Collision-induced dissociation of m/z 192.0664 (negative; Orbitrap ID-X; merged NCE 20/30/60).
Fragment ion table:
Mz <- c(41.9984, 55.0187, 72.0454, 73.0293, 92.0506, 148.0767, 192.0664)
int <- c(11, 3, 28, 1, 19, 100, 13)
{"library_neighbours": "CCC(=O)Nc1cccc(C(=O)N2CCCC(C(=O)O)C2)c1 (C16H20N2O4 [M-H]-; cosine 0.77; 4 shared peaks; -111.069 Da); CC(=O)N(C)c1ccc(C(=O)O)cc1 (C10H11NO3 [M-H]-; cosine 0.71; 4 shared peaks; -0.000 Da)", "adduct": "[M-H]-", "candidate_formulas": "C8H13F2NS (0.0 ppm), C10H11NO3 (-1.1 ppm), C5H12ClN5O (+3.3 ppm)", "formula": "C10H11NO3", "neutral_losses": "CO2 (carbon dioxide) to 148.0767", "diagnostic_ions": "41.9984 = cyanate", "smiles": "CCC(=O)Nc1cccc(C(=O)O)c1"}
